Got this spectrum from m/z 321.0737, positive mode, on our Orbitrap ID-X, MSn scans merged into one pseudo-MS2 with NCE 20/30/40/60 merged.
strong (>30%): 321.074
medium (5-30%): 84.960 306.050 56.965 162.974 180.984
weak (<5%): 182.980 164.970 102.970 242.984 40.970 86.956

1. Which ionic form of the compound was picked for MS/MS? [M+Na]+
2. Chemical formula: C17H14O5
3. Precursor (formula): C17H14NaO5+
4. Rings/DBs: 11
5. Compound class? Phenylpropanoids and polyketides > Flavonoids > O-methylated flavonoids
6. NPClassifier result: Shikimates and Phenylpropanoids; Flavonoids; Flavones
7. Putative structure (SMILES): COc1cc2oc(-c3ccccc3)cc(=O)c2c(O)c1OC
8. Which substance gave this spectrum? Mosloflavone
9. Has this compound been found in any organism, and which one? Muntingia calabura, Mosla soochowensis, Mosla soochouensis and 3 more
